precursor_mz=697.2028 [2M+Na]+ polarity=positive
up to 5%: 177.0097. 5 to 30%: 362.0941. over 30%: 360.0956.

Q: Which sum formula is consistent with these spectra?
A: C16H17F2N3OS
Q: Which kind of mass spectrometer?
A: Bruker timsTOF Pro 2
Q: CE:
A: 20/40/60 eV combined
Q: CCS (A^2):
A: 249.9
